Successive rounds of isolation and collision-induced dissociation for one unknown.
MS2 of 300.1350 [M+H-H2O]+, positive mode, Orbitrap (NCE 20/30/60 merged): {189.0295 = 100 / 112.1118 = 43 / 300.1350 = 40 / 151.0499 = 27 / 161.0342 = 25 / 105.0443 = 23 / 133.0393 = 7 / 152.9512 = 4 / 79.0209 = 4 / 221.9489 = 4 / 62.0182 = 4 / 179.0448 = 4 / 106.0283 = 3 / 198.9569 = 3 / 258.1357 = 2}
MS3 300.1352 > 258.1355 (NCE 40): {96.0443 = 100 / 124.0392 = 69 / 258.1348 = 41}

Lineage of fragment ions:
C16H18N3O3+ -(CNO)-> C15H18N2O2+
{"formula": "C16H19N3O4", "smiles": "CC(C)(O)C1CCCN1C(=O)c1ccc2[nH]c(=O)c(=O)[nH]c2c1"}
